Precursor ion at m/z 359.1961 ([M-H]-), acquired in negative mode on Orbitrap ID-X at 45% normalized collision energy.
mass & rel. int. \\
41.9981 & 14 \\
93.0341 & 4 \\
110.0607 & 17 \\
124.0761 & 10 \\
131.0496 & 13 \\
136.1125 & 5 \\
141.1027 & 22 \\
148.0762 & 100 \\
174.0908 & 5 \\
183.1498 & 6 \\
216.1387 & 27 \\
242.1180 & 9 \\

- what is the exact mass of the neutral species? 360.2049
- Which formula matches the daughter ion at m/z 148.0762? C9H10NO-
- To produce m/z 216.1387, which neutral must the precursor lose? C6H9NO3
- From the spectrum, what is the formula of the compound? C20H28N2O4
- Calc. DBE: 8
- Compound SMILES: CC(C)N(C)C(=O)C1CCN(C(=O)CCc2ccc(C(=O)O)cc2)CC1
